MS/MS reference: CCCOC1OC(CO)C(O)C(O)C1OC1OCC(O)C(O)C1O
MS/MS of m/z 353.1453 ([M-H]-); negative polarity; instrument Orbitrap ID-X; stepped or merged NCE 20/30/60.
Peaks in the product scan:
       MZ        RA annotation
=============================
  59.0135        25   C2H3O2-
  71.0135        13   C3H3O2-
  85.0291         8   C4H5O2-
 101.0241        20   C4H5O3-
 113.0242        10   C5H5O3-
 161.0453        14   C6H9O5-
 221.1023       100  C9H17O6-
 353.1430        24 C14H25O10-
